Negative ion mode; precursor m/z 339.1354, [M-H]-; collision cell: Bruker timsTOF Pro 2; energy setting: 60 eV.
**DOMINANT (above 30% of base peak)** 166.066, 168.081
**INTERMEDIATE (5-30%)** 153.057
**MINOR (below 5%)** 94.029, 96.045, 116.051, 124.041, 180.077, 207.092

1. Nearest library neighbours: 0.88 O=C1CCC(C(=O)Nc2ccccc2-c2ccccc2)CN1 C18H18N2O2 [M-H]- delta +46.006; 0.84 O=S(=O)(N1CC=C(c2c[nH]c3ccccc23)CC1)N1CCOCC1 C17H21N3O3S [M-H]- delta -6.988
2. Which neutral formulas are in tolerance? C19H26ClFS (-0.3 ppm), C19H20N2O4 (+1.1 ppm), C17H25FN2S2 (-4.8 ppm), C14H26F2N2OS2 (-8.2 ppm); 62 CHNOPSFCl formulas within 10 ppm
3. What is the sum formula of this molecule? C19H20N2O4
4. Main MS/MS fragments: 168.081 C12H10N-; 166.066 C12H8N-
5. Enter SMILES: O=C(c1cc(C2CC2)nc2ccccc12)N1CCCC(O)(C(=O)O)C1
